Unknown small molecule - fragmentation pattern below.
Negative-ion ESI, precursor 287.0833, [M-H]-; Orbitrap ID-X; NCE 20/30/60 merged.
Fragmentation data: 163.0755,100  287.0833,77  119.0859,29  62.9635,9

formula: C16H17O3P
smiles: Cc1cc(C)c(C(=O)P(=O)(O)c2ccccc2)c(C)c1
